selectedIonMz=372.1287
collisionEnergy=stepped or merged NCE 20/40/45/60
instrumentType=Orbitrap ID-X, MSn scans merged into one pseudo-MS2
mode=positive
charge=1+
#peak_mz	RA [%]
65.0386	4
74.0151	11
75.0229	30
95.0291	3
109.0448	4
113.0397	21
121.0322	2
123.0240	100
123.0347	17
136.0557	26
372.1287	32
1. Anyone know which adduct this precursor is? [M+H]+
2. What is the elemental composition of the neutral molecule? C18H18FN5OS
3. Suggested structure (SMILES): CC(C)Nc1cc(-c2csc(N(C)C(=O)c3ccc(F)cc3)n2)ncn1
4. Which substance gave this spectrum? FITM
